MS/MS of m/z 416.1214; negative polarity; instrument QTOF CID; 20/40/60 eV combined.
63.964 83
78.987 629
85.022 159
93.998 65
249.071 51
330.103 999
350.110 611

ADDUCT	[M+HCOO]-
NEUTRAL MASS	371.1228
CANDIDATE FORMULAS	C15H19F2N5O2S (+1.2 ppm), C18H13N9O (-3.0 ppm), C20H16F3N3O (-3.6 ppm), C9H21F4N5O4S (-5.0 ppm); 99 CHNOPSFCl formulas within 10 ppm
FORMULA	C15H19F2N5O2S
SMILES	C1c2cccc(NCc3ncnn3CC(F)F)c2CCN1S(C)(=O)=O
